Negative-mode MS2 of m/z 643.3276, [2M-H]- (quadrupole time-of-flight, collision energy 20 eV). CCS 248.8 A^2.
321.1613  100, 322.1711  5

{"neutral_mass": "322.1681", "formula": "C20H22N2O2", "precursor_ion": "C40H43N4O4-"}
